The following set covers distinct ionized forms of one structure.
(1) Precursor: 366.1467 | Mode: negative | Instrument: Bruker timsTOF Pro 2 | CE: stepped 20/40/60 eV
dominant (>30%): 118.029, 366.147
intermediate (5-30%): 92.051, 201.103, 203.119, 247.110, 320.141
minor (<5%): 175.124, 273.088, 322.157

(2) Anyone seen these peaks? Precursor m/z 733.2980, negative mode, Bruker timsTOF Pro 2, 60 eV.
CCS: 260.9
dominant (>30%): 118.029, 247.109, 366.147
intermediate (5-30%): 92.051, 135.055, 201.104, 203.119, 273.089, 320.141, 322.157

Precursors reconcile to 367.1540 from 366.1467 as [M-H]-, 367.1526 from 733.2980 as [2M-H]-.
Question: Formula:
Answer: C20H21N3O4
Question: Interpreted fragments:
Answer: from the [2M-H]- precursor, 366.147 C20H20N3O4-; 320.141 C19H18N3O2-; 247.109 C13H15N2O3-; 203.119 C12H15N2O-; 118.029 C7H4NO-
Question: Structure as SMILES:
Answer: O=C(Cc1cccnc1)Nc1cccc(C(=O)N2CCCCC2C(=O)O)c1
